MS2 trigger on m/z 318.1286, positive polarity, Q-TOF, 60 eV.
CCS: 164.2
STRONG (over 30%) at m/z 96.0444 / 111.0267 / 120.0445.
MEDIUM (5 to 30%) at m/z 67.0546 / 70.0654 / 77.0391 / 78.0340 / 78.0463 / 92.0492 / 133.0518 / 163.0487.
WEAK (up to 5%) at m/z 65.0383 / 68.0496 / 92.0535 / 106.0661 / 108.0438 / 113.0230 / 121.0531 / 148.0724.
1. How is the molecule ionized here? [M+H]+
2. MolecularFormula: C16H19N3O2S
3. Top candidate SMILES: Cc1ccc(CNC(=O)N2CCC(Oc3cccnc3)C2)s1
4. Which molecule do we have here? N-[(5-methylthiophen-2-yl)methyl]-3-(pyridin-3-yloxy)pyrrolidine-1-carboxamide
